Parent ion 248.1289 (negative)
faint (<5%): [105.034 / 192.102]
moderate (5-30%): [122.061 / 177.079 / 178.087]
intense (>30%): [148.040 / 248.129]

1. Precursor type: [M-H]-
2. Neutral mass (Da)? 249.1365
3. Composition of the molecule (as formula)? C14H19NO3
4. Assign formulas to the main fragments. 178.087 C10H12NO2-; 177.079 C10H11NO2-; 148.040 C8H6NO2-; 122.061 C7H8NO-
5. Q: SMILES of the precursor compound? O=C(CC)Nc1ccc(C)c(OC2CCOC2)c1
6. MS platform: Bruker timsTOF Pro 2
7. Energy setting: 20/40/60 eV combined
8. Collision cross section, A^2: 164.0
